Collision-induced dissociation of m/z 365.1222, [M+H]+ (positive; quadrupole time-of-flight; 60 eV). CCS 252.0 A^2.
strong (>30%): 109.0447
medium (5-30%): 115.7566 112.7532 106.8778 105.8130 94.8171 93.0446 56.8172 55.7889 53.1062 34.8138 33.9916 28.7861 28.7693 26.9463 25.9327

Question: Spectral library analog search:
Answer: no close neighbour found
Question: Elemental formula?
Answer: C17H15F3N4O2
Question: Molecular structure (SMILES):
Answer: CN(Cc1cccc(OC(F)(F)F)c1)Cc1nc(-c2ccccn2)no1
